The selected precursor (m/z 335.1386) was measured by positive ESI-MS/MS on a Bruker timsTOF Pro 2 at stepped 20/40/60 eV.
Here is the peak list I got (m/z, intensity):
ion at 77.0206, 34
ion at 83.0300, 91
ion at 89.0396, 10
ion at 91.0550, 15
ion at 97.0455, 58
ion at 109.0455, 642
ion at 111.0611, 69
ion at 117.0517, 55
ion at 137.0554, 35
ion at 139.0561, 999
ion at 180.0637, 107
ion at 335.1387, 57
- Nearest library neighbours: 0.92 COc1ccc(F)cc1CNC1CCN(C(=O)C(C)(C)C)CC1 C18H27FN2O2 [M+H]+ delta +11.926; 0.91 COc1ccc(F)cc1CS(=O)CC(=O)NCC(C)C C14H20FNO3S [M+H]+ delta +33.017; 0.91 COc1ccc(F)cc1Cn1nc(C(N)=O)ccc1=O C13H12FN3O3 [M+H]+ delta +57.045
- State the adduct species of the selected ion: [M+H]+
- If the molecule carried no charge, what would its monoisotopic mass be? 334.1304
- Predicted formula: C15H18F4N2O2
- Identify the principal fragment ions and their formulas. 180.0637 C7H9F3NO+; 117.0517 C6H7F2+; 77.0206 C3H3F2+
- Proposed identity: (3R)-N-[(5-fluoro-2-methoxyphenyl)methyl]-3-(trifluoromethyl)piperidine-1-carboxamide
- Best-matching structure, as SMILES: COc1ccc(F)cc1CNC(=O)N1CCCC(C(F)(F)F)C1
